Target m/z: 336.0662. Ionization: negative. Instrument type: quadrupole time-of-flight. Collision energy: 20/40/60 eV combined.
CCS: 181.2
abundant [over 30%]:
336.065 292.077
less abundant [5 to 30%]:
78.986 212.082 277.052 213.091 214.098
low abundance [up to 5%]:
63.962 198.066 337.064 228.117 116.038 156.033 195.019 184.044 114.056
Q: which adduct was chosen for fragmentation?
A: [M-H]-
Q: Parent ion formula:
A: C14H14N3O5S-
Q: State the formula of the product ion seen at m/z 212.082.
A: C12H10N3O-
Q: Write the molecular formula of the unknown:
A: C14H15N3O5S
Q: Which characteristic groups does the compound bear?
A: carboxylic acid; amide; sulfone; pyridine; pyrrolidine; imidazole
Q: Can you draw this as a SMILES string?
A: C1CCN(C(=O)c2nc(S(C)(=O)=O)n3ccccc23)C1C(=O)O
Q: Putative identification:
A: 1-{3-methanesulfonylimidazo[1,5-a]pyridine-1-carbonyl}pyrrolidine-2-carboxylic acid
